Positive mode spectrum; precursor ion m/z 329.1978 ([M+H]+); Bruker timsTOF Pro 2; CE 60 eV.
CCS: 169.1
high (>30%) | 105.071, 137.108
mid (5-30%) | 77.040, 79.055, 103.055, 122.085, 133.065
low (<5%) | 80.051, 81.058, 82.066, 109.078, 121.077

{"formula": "C18H24N4O2", "diagnostic_ions": "77.040 = phenyl", "smiles": "c12ccccc1OC(C)C2NC(=O)NCCc1c(C)nn(C)c1C"}
